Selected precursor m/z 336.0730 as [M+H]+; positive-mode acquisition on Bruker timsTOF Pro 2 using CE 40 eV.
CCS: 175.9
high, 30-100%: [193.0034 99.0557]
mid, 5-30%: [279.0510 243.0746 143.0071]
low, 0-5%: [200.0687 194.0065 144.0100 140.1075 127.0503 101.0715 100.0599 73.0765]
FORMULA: C13H13ClF3N3O2
FRAGMENTS: 279.0510 C11H11ClF3N2O+; 193.0034 C8H5ClF3+; 99.0557 C4H7N2O+
SMILES: O=C1CN(C(=O)NC(c2ccc(Cl)cc2)C(F)(F)F)CCN1
